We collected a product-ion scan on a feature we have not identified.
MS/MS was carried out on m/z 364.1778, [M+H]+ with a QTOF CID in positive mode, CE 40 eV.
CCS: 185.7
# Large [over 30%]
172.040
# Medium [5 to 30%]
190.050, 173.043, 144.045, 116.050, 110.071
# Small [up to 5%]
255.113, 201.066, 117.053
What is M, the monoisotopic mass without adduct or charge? 363.1695
The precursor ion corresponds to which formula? C20H22N5O2+
Which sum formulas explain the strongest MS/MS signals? 201.066 C11H9N2O2+, 172.040 C10H6NO2+, 144.045 C9H6NO+, 116.050 C8H6N+, 110.071 C5H8N3+
Which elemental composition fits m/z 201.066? C11H9N2O2+
Fragment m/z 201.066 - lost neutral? C9H13N3
Which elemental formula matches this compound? C20H21N5O2
Determine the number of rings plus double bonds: 13
What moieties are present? amide, aniline nitrogen, benzene ring, piperidine
Candidate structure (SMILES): c1cccc(-c2nc(C(=O)N3CCC(N(C)c4cccnn4)CC3)co2)c1
